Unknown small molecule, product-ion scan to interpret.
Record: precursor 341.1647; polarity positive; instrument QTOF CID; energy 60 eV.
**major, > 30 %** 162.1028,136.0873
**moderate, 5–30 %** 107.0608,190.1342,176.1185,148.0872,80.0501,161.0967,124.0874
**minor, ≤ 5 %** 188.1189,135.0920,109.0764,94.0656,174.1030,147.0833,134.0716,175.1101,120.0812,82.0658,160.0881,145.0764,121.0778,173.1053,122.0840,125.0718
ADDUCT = [M+H]+
FORMULA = C15H24N4O3S
SMILES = Cc1cnc(N2CCCC(S(=O)(=O)N3CCOCC3)C2)nc1C
